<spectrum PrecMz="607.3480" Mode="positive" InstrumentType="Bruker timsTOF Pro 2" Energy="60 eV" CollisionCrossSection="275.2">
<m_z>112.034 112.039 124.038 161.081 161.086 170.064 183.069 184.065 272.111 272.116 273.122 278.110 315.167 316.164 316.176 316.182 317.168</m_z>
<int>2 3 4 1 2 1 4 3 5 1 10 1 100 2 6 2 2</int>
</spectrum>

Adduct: [2M+Na]+
Neutral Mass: 292.1787
Formula: C16H24N2O3
Smiles: COCC(=O)N1CCN(c2ccccc2OC(C)C)CC1
Name: 2-methoxy-1-{4-[2-(propan-2-yloxy)phenyl]piperazin-1-yl}ethan-1-one
